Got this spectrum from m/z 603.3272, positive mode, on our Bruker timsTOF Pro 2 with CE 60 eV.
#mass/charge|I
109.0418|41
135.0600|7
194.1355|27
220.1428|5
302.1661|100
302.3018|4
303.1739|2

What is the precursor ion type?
[2M+H]+
Anyone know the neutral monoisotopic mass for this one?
301.1590
Which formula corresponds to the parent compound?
C17H20FN3O
2D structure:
Cc1[nH]ncc1C(=O)N1CCC(Cc2ccc(F)cc2)CC1
